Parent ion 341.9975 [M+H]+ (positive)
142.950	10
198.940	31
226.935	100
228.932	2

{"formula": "C13H12BrNO5", "fragments": "226.935 C8H4BrO3+, 198.940 C7H4BrO2+, 142.950 C5H4Br+", "rdbe": "8", "name": "(2R)-1-(7-bromo-1,3-dioxaindane-5-carbonyl)pyrrolidine-2-carboxylic acid", "smiles": "C1(C(=O)O)CCCN1C(=O)c1cc(Br)c2c(c1)OCO2", "instrument": "Bruker timsTOF Pro 2", "collision_energy": "40 eV", "ccs": "166.0"}
